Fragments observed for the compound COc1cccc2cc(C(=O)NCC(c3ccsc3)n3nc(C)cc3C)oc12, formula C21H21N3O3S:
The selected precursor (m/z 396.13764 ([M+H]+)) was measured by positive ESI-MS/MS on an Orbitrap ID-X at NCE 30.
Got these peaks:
# peak_mz,Intensity,label
97.07593,66,C5H9N2+
110.98983,237,
152.01637,161,C7H6NOS+
175.03900,999,C10H7O3+
216.06573,37,C12H10NO3+
257.06314,59,
283.04258,143,C16H11O3S+
300.06892,597,C16H14NO3S+
